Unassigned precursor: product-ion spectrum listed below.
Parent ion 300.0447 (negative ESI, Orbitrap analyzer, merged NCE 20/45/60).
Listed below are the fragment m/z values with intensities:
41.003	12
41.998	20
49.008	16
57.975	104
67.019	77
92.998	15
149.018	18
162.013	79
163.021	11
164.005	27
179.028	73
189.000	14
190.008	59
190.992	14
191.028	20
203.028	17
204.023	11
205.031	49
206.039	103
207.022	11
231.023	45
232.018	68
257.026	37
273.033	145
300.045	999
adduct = [M-H]-
neutral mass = 301.0521
precursor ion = C14H10N3O3S-
fragments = 232.018 C10H6N3O2S-, 206.039 C9H8N3OS-, 179.028 C8H7N2OS-, 162.013 C7H4N3S-, 67.019 C4H3O-
formula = C14H11N3O3S
rdbe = 11
groups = amide, benzene ring, furan, thiazole
smiles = CC(=O)Nc1ccc2nc(NC(=O)c3ccco3)sc2c1
